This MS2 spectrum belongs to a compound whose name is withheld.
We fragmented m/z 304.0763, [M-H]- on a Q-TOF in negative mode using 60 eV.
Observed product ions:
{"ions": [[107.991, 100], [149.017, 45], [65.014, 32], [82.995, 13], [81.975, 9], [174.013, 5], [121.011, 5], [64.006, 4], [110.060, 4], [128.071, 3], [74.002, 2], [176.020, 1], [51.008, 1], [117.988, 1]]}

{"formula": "C14H15N3O3S", "smiles": "O=C(O)C1CCCN(C(=O)c2cc(-c3cccs3)[nH]n2)C1"}
